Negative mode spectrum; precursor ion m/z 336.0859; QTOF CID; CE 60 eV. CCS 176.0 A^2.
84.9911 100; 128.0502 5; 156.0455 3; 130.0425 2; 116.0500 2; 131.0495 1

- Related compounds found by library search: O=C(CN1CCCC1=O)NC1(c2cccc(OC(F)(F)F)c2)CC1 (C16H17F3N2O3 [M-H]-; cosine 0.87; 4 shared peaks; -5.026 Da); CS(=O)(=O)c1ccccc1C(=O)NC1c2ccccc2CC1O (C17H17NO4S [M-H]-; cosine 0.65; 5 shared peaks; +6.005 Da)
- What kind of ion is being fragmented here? [M-H]-
- So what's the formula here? C17H14F3NO3
- For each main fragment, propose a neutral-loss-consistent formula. 128.0502 C9H6N-; 84.9911 CF3O-
- Give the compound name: N-[(1R,2S)-2-hydroxy-2,3-dihydro-1H-inden-1-yl]-4-(trifluoromethoxy)benzamide
- Which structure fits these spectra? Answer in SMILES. O=C(NC1c2ccccc2CC1O)c1ccc(OC(F)(F)F)cc1
